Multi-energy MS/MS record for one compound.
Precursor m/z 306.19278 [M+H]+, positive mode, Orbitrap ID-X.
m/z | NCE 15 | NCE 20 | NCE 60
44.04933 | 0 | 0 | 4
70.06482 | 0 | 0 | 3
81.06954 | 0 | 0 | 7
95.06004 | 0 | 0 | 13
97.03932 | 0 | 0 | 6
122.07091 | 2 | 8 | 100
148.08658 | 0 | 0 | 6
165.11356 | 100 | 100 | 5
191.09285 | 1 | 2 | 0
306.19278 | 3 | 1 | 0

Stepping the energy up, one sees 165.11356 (C8H13N4+) lose its lead to 122.07091 (C6H8N3+).
Write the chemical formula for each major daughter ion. 165.11356 C8H13N4+, 122.07091 C6H8N3+, 95.06004 C5H7N2+
Give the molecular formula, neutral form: C15H23N5O2
2D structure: O=C(NC1CCC(O)CC1)N1CCN(c2cnccn2)CC1
